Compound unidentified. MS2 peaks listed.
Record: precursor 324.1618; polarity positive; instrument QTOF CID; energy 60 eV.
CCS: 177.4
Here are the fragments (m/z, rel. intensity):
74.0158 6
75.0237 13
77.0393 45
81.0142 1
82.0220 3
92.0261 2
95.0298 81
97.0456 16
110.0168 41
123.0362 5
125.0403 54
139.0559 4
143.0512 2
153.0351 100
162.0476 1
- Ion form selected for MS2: [M+H]+
- formula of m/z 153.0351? C8H6FO2+
- What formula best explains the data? C17H22FNO4
- How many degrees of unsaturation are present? 7
- Please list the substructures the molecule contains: amide; methoxy; benzene ring; morpholine; aryl fluoride
- What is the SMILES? COc1ccc(C(=O)N2CC(C)OC3(CCOCC3)C2)cc1F
